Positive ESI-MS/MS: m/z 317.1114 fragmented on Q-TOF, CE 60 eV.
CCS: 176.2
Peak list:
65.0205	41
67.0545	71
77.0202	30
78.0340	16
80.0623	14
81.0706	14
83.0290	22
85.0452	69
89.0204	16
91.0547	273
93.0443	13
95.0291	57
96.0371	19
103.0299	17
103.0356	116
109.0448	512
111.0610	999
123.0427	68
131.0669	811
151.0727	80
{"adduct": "[M+H]+", "neutral_mass": "316.1035", "precursor_ion": "C14H16F3N2O3+", "fragments": "151.0727 C7H10F3+, 131.0669 C7H9F2+, 111.0610 C7H8F+, 109.0448 C7H6F+, 103.0356 C5H5F2+", "formula": "C14H15F3N2O3", "rdbe": "7", "groups": "carboxylic acid; amide; pyridine; trifluoromethyl", "smiles": "O=C(NC1CCCC(C(F)(F)F)C1)c1ccc(C(=O)O)nc1"}
